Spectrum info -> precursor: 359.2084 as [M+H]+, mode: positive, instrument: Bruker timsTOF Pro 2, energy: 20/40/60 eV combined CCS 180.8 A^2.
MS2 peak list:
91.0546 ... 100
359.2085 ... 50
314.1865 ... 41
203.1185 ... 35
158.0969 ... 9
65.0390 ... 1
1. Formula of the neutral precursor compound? C19H26N4O3
2. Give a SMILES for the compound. CN1CCN(C(=O)C2CCC(C(N)=O)N2Cc2ccccc2)CCC1=O
